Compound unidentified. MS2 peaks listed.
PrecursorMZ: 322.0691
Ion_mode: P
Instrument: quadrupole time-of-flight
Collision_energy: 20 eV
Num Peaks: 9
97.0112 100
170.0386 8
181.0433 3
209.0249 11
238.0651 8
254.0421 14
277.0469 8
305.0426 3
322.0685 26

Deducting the [M+H]+ adduct from the precursor gives 322.0691 - 1.0073 = 321.0618 Da.
Against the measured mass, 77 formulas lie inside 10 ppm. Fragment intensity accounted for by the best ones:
C11H16FN3O3S2 +0.3 ppm, 100%
C9H10F3N7OS -0.4 ppm, 100%
C12H20NO3PS2 -1.2 ppm, 100%
C14H15N3O2S2 +3.9 ppm, 100%
Fragment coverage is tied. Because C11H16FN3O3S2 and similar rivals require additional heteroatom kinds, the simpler C14H15N3O2S2 is chosen (+3.9 ppm; RDBE 9).
MS2 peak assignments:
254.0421 C10H12N3OS2+, loss of C4H4O
238.0651 C10H12N3O2S+, loss of C4H4S
209.0249 C8H7N3O2S+, loss of C6H9S
181.0433 C8H9N2OS+, loss of C6H7NOS
170.0386 C6H8N3OS+, loss of C8H8OS
97.0112 C5H5S+, loss of C9H11N3O2S
Q: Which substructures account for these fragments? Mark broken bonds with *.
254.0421 *Nc1nc(CC(=O)NCc2cccs2)cs1
238.0651 *CNC(=O)Cc1csc(NC(=O)C2CC2)n1
181.0433 *Cc1csc(NC(=O)C2CC2)n1
170.0386 *CNC(=O)Cc1csc(N*)n1
Solution: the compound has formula C14H15N3O2S2 and SMILES c1ccsc1CNC(=O)Cc1csc(NC(=O)C2CC2)n1.
